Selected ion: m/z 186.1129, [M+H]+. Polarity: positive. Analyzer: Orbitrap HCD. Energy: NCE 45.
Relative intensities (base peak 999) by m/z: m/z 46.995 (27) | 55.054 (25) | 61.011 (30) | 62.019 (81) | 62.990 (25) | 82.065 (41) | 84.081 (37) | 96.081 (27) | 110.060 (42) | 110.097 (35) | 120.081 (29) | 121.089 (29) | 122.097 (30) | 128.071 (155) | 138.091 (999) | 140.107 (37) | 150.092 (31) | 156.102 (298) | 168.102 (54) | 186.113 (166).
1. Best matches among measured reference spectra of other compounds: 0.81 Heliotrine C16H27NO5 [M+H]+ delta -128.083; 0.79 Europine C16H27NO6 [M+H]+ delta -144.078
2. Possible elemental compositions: C9H15NO3 (+2.3 ppm)
3. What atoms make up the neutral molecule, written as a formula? C9H15NO3
4. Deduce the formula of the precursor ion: C9H16NO3+
5. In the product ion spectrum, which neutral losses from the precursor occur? CH2O (formaldehyde) to 156.102
6. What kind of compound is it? Quinuclidones
7. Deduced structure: O=C1C2CCN(CC2)C1(CO)CO
8. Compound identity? prima-1
